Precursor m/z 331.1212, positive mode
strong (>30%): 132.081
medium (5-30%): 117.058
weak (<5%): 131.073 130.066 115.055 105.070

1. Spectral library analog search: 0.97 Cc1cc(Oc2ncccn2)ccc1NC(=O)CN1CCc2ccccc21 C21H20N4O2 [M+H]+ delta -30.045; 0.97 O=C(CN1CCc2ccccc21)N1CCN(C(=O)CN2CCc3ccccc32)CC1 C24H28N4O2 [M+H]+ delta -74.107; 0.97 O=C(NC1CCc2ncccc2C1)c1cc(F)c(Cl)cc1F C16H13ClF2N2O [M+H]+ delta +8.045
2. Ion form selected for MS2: [M+H]+
3. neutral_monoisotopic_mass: 330.1135
4. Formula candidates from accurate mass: C18H19ClN2O2 (+1.3 ppm), C11H16ClFN8O (+5.9 ppm), C11H24ClFN4S2 (+7.4 ppm), C14H25Cl2FO3 (-7.7 ppm), C13H21F3O4S (+8.1 ppm); 66 CHNOPSFCl formulas within 10 ppm
5. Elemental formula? C18H19ClN2O2
6. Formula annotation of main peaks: 132.081 C9H10N+; 117.058 C8H7N+; 115.055 C9H7+
7. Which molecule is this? N-(4-chloro-2-methoxy-5-methylphenyl)-2-(2,3-dihydro-1H-indol-1-yl)acetamide
8. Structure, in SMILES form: c1(OC)cc(Cl)c(C)cc1NC(=O)CN1CCc2ccccc21
9. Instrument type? Bruker timsTOF Pro 2
10. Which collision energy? 40 eV
11. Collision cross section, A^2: 184.8
